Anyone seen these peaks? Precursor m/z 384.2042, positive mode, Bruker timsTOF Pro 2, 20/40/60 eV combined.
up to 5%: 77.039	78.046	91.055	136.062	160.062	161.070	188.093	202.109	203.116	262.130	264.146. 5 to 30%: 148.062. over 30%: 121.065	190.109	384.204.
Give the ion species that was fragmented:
[M+H]+
Elemental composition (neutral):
C20H25N5O3
Translate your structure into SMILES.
COc1ccc(COCC(O)Cn2cnc3c(N4CCCC4)ncnc32)cc1
Library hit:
1-[(4-methoxyphenyl)methoxy]-3-[6-(pyrrolidin-1-yl)-9H-purin-9-yl]propan-2-ol
